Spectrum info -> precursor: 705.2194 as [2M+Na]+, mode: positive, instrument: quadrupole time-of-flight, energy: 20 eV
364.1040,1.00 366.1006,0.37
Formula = C15H20ClN3O4
